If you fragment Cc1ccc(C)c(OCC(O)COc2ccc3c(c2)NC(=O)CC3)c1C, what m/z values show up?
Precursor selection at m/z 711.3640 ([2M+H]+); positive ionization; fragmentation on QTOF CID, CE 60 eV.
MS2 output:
#1 (119.0863, 11) <C9H11+>
#2 (137.0969, 12) <C9H13O+>
#3 (146.0609, 3) <C9H8NO+>
#4 (147.1179, 4) <C11H15+>
#5 (148.0767, 2) <C9H10NO+>
#6 (149.0968, 17) <C10H13O+>
#7 (160.0765, 3) <C10H10NO+>
#8 (160.0895, 5) <C11H12O+>
#9 (164.0715, 9) <C9H10NO2+>
#10 (174.0922, 13) <C11H12NO+>
#11 (175.1115, 23) <C12H15O+>
#12 (176.0717, 10) <C10H10NO2+>
#13 (190.0874, 3) <C11H12NO2+>
#14 (202.0871, 100) <C12H12NO2+>
#15 (220.0978, 6) <C12H14NO3+>
